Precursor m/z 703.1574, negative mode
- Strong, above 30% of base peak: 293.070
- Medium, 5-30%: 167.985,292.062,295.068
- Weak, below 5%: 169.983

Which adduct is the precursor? [2M-H]-. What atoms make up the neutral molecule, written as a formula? C16H17ClN2O5. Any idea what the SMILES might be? Cc1noc(C)c1C(C)C(=O)Nc1ccc(OCC(=O)O)c(Cl)c1. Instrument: Bruker timsTOF Pro 2. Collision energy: 60 eV. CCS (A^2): 252.3.
